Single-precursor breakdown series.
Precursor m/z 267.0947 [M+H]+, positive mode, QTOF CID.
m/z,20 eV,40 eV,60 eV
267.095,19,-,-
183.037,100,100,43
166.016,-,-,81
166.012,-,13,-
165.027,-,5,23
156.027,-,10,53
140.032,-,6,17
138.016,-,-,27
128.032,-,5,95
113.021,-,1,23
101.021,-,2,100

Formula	C13H12F2N2O2
Smiles	O=c1c2cc(F)c(F)cc2ncn1CC1(O)CCC1
